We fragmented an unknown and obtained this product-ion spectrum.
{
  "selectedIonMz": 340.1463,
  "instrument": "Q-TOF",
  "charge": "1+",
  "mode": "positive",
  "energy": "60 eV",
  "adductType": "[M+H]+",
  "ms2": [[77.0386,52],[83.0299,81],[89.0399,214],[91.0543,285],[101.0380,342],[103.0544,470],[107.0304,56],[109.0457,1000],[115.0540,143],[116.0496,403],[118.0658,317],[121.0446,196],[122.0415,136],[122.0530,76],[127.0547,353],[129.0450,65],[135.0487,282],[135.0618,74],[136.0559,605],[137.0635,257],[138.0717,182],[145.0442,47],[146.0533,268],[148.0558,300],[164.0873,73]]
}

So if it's [M+H]+, the molecule itself is 340.1463 - 1.0073 = 339.1390 Da.
Taking C19H18FN3O2 from the 52 candidates at 10 ppm (+2.1 ppm error, RDBE 12).
Assign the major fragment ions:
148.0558 C9H7FN+, loss of C10H12N2O2
136.0559 C8H7FN+, loss of C11H12N2O2
135.0487 C8H6FN+, loss of C11H13N2O2
127.0547 C10H7+, loss of C9H12FN3O2
116.0496 C8H6N+, loss of C11H13FN2O2
109.0457 C7H6F+, loss of C12H13N3O2; fluorobenzyl
103.0544 C8H7+, loss of C11H12FN3O2
101.0380 C8H5+, loss of C11H14FN3O2
91.0543 C7H7+, loss of C12H12FN3O2; benzyl/tropylium
Fragmentation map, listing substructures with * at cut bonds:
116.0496 *Cc1cccc(C#N)c1
109.0457 *C(*)c1cccc(F)c1
91.0543 *Cc1cccc(*)c1
Assigned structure N#Cc1cccc(CNC(=O)N2CCOC(c3cccc(F)c3)C2)c1; molecular formula C19H18FN3O2.
